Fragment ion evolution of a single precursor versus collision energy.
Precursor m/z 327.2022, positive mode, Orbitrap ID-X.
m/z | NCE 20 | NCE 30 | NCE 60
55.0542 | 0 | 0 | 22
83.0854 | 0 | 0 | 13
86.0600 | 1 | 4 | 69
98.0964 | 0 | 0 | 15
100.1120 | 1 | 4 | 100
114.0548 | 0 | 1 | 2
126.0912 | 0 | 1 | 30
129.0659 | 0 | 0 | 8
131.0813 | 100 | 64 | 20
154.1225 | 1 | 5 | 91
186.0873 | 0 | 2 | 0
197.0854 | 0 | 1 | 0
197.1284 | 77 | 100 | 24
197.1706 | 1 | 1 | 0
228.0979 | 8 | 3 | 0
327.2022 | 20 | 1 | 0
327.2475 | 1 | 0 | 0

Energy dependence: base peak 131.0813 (C5H11N2O2+) at low CE -> 100.1120 (C6H14N+) at high CE.
Q: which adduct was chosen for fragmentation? [M+H]+. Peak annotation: 197.1284 C10H17N2O2+; 154.1225 C9H16NO+; 131.0813 C5H11N2O2+; 126.0912 C7H12NO+; 100.1120 C6H14N+; 98.0964 C6H12N+; 86.0600 C4H8NO+; 83.0854 C6H11+. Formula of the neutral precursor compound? C15H26N4O4. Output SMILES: C1COC(C(N)=O)CN1C(=O)NCCC(=O)N1CCCCCC1.
